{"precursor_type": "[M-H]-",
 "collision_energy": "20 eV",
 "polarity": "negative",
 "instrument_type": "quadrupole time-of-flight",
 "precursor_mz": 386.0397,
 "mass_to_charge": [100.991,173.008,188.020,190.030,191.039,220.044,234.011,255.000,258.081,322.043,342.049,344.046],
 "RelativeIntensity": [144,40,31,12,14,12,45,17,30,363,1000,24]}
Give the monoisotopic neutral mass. 387.0456
Peak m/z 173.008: C7H6FO2S-
So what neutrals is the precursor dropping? CO2 (carbon dioxide) to 342.049
Anyone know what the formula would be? C15H15ClFN3O4S
What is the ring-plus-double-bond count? 9
Report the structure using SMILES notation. Cc1cc(C(=O)O)c(F)c(S(=O)(=O)N2CCC(n3cc(Cl)cn3)C2)c1
